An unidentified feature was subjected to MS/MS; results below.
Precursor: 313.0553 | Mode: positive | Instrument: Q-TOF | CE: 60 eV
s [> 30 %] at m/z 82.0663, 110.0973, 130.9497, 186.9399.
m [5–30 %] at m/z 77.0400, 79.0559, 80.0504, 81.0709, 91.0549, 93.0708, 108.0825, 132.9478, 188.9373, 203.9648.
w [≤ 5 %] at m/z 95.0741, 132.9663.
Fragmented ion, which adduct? [M+H]+. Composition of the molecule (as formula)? C13H17BrN2O2. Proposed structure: Cc1cc(C(=O)NC23CCCC2NCC3)oc1Br. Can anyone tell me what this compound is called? 5-bromo-4-methyl-N-{octahydrocyclopenta[b]pyrrol-3a-yl}furan-2-carboxamide.
